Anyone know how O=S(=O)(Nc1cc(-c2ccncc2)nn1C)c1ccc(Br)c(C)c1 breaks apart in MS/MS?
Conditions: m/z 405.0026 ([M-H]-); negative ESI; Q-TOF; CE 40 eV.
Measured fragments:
# +++, > 30 %
405.003 [C16H14BrN4O2S-] / 232.928 [C7H6BrO2S-] / 173.082 [C9H9N4-]
# ++, 5–30 %
78.920 [Br-] / 172.075 / 168.966 [C7H6Br-]
# +, ≤ 5 %
168.962
Ion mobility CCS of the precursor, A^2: 187.2
